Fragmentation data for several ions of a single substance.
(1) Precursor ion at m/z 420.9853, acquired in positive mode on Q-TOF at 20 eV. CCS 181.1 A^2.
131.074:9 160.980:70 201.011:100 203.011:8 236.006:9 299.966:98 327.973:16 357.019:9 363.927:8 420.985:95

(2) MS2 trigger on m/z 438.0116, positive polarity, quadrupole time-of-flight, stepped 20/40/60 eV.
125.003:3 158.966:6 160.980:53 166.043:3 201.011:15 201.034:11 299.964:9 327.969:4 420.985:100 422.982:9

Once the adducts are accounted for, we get 419.9780 from 420.9853 as [M+H]+, 419.9778 from 438.0116 as [M+NH4]+.
{"formula": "C15H14Cl2N2O4S2", "fragments": "from the [M+NH4]+ precursor, 420.985 C15H15Cl2N2O4S2+", "smiles": "S(=O)(=O)(Nc1cc(Cl)ccc1Cl)c1cccc(S(=O)(=O)NC2CC2)c1", "name": "N1-cyclopropyl-N3-(2,5-dichlorophenyl)benzene-1,3-disulfonamide"}
